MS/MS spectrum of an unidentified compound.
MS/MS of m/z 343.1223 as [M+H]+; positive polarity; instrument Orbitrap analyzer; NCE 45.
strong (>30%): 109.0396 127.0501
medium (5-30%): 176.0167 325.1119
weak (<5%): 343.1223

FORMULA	C17H18N4O2S
SMILES	CCCOc1ccc(-c2csc(NC(=O)c3ccn(C)n3)n2)cc1
